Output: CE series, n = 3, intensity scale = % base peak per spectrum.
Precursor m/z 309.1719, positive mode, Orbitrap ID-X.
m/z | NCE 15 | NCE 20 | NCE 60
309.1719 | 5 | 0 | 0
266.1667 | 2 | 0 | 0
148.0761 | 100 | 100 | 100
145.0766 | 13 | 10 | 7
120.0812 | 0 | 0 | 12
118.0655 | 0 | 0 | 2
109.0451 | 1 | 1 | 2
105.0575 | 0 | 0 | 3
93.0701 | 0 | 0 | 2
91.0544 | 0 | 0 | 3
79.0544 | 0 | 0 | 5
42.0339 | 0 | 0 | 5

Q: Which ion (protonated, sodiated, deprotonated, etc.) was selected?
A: [M+H]+
Q: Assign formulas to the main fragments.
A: 148.0761 C9H10NO+, 145.0766 C9H9N2+, 120.0812 C8H10N+
Q: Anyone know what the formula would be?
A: C18H20N4O
Q: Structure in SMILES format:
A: c1ccc2c(c1)c(CNC(=O)c1ccc(N(C)C)cc1)nn2C
Q: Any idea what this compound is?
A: 4-(DIMETHYLAMINO)-N-[(1-METHYL-1H-INDAZOL-3-YL)METHYL]BENZAMIDE
